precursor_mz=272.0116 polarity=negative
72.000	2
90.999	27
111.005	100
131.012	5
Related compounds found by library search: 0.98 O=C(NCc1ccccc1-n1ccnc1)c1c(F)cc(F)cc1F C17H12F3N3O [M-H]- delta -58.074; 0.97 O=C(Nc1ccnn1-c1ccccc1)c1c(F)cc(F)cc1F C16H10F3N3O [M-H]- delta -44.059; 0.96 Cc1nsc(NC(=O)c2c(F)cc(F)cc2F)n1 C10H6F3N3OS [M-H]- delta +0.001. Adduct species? [M-H]-. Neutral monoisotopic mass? 273.0184. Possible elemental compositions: C12H10ClF2NS (-0.7 ppm), C10H6F3N3OS (+1.9 ppm), C8H3N9OS (+2.7 ppm), C6H6F3N3O6 (-7.3 ppm), C10HF2N7O (-8.0 ppm); 41 CHNOPSFCl formulas within 10 ppm. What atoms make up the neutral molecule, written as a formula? C10H6F3N3OS. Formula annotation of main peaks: 131.012 C6H2F3-; 111.005 C6HF2-; 90.999 C6F-. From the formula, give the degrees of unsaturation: 8. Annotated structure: Cc1nsc(NC(=O)c2c(F)ccc(F)c2F)n1. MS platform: Bruker timsTOF Pro 2. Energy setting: 60 eV. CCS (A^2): 152.8.
